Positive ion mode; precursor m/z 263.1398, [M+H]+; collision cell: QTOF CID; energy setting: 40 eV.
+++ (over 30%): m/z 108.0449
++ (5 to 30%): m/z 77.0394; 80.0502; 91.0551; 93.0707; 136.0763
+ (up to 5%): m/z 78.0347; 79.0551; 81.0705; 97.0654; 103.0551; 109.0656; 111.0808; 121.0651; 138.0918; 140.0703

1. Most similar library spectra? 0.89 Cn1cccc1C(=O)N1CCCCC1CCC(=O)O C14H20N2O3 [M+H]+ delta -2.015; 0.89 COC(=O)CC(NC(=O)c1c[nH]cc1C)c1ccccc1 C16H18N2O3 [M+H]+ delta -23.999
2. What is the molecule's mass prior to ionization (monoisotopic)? 262.1317
3. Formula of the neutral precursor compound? C14H18N2O3
4. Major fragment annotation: 136.0763 C8H10NO+, 108.0449 C6H6NO+, 93.0707 C7H9+, 91.0551 C7H7+, 80.0502 C5H6N+, 77.0394 C6H5+
5. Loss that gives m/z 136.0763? C6H9NO2
6. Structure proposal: Cn1cccc1C(=O)N1CCC2(CC1)CC2C(=O)O
